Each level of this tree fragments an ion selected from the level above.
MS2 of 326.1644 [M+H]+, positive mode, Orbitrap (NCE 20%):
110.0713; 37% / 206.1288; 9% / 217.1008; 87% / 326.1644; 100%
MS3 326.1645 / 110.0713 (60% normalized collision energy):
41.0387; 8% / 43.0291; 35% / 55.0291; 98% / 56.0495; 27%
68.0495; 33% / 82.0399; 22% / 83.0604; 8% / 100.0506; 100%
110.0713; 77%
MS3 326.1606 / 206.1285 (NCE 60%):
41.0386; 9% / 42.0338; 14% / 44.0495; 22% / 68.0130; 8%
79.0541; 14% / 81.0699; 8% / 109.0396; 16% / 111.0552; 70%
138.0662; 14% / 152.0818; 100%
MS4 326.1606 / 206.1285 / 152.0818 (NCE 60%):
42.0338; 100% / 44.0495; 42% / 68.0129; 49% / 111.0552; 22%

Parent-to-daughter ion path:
C14H24N5O2S+, minus C9H16N2O2S gives C5H8N3+
Which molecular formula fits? C14H23N5O2S
Q: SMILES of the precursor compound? O=S(=O)(NC1CCCN(Cc2nnc3n2CCC3)C1)C1CC1
